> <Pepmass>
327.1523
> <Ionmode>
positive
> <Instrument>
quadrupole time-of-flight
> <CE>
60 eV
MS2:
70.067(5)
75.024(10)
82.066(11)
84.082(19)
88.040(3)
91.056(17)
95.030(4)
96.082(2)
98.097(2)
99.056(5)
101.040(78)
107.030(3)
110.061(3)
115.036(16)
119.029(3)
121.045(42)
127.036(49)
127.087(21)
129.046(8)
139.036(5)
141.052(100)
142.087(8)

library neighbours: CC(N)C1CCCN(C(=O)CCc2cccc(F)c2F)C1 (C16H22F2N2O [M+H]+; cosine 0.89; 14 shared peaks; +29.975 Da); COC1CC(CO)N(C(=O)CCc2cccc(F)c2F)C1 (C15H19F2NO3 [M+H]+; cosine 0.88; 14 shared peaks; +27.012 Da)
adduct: [M+H]+
formula: C16H20F2N2O3
smiles: c1(CCC(=O)NC2CCN(C(=O)OC)CC2)cccc(F)c1F
